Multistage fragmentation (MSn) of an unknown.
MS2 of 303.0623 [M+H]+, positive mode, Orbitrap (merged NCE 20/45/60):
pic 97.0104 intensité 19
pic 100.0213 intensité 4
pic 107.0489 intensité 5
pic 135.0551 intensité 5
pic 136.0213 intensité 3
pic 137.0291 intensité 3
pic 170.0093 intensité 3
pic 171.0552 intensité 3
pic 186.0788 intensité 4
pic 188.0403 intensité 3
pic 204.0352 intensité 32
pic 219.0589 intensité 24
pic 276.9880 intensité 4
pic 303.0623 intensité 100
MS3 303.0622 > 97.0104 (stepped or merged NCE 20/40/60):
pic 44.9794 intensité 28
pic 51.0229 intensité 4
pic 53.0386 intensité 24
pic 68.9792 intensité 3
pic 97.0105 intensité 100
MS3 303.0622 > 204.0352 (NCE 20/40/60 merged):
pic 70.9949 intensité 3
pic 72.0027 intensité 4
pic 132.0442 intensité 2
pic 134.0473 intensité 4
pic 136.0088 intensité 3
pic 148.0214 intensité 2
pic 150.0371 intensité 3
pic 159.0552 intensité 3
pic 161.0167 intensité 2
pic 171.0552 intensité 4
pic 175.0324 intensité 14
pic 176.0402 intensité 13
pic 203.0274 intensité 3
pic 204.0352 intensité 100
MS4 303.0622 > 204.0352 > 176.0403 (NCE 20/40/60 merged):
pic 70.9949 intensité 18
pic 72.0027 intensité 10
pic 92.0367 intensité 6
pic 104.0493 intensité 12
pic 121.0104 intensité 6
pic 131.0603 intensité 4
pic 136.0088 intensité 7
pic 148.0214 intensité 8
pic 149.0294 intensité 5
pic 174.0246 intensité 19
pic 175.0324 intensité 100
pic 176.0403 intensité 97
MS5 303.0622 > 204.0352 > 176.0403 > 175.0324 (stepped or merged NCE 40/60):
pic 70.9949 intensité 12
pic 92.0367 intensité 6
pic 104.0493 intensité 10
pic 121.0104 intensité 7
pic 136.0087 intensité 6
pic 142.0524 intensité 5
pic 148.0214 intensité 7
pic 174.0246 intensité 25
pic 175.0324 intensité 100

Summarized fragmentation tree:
C15H15N2OS2+ -(C10H10N2OS)-> C5H5S+
C15H15N2OS2+ -(C5H7S)-> C10H8N2OS+ -(CO)-> C9H8N2S+ -(H)-> C9H7N2S+
What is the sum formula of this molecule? C15H14N2OS2. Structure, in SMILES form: COc1ccccc1Nc1nc(Cc2ccsc2)cs1.
